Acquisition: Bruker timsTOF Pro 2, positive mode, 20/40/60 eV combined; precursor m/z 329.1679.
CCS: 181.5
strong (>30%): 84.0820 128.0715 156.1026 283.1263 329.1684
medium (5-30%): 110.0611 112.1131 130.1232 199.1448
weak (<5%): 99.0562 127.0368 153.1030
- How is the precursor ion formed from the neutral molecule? [M+H]+
- Best-fit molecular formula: C16H22F2N2O3
- Canonical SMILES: CCOC1CCN(C(=O)NCCOc2ccc(F)c(F)c2)CC1
- Assigned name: N-[2-(3,4-difluorophenoxy)ethyl]-4-ethoxypiperidine-1-carboxamide
